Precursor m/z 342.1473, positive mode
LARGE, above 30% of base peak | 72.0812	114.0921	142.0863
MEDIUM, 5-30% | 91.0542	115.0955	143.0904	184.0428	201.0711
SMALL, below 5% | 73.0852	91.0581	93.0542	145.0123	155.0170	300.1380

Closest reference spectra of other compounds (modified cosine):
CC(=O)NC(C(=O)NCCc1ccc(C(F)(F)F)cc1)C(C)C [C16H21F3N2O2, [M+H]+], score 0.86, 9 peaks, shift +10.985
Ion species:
[M+H]+
Neutral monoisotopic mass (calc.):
341.1409
Formula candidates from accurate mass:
C15H23N3O4S (-2.6 ppm), C13H22F3N3O2S (+4.5 ppm), C11H25ClN5O3P (+4.9 ppm), C10H18F3N7O3 (-6.7 ppm), C14H28ClNO4S (-8.0 ppm); 54 CHNOPSFCl formulas within 10 ppm
Proposed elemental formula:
C15H23N3O4S
Composition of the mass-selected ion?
C15H24N3O4S+
functional_groups:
amide; sulfonamide; benzene ring
Inferred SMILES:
CNS(=O)(=O)c1cccc(CNC(=O)C(NC(C)=O)C(C)C)c1
Exam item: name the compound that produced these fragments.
2-acetamido-3-methyl-N-{[3-(methylsulfamoyl)phenyl]methyl}butanamide
Instrument:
Bruker timsTOF Pro 2
Collision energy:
20/40/60 eV combined
CCS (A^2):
176.2
